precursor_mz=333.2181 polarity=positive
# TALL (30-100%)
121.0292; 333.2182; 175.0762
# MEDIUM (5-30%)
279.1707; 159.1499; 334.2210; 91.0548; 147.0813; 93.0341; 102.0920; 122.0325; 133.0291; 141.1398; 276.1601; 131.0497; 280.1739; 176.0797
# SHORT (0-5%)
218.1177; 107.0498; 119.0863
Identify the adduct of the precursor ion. [M+H]+. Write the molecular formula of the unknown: C19H28N2O3. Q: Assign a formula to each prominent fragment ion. 279.1707 C15H23N2O3+; 175.0762 C11H11O2+; 159.1499 C8H19N2O+; 147.0813 C10H11O+; 121.0292 C7H5O2+; 102.0920 C5H12NO+; 93.0341 C6H5O+; 91.0548 C7H7+. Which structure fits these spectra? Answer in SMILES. CC1CN(C(=O)c2ccccc2OC2CCC2)CC(C)N1CCO. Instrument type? Bruker timsTOF Pro 2. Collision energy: 20/40/60 eV combined. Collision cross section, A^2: 182.1.
